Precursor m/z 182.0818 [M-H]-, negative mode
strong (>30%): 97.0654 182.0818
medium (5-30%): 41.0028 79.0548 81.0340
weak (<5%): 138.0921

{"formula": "C9H13NO3", "fragments": "81.0340 C5H5O-, 41.0028 C2HO-", "rdbe": "4", "smiles": "Cc1noc(C)c1C(C)(C)C(=O)O", "instrument": "Orbitrap ID-X", "collision_energy": "stepped or merged NCE 20/30/60"}
